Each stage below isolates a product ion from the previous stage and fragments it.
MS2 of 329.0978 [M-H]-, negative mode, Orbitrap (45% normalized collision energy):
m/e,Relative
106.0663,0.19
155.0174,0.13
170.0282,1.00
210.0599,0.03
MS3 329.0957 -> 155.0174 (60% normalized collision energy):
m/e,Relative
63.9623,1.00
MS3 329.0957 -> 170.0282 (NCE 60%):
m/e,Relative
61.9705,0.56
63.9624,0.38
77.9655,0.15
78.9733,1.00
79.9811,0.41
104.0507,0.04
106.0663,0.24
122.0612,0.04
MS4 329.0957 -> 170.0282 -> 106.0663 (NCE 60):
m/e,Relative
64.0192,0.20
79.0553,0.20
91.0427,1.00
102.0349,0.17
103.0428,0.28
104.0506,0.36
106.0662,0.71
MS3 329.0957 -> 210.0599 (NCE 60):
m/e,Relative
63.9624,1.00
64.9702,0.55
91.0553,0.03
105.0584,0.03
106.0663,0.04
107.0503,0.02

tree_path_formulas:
C17H17N2O3S- -(C10H10N2O)-> C7H7O2S-
C17H17N2O3S- -(C10H9NO)-> C7H8NO2S- -(O2S)-> C7H8N-
C17H17N2O3S- -(C7H5NO)-> C10H12NO2S-
formula: C17H18N2O3S
smiles: Cc1ccc(S(=O)(=O)NC2CC(=O)N(c3ccccc3)C2)cc1
